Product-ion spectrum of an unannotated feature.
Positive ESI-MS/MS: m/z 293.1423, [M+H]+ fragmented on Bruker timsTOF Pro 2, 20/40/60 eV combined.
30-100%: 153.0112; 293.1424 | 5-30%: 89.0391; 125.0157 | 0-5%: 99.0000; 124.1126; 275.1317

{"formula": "C16H21ClN2O", "groups": "amide; tertiary amine; benzene ring; pyrrolidine; aryl chloride", "smiles": "Cc1ccc(C(=O)NCC2CCN(C3CC3)C2)c(Cl)c1", "name": "2-chloro-N-[(1-cyclopropylpyrrolidin-3-yl)methyl]-4-methylbenzamide"}
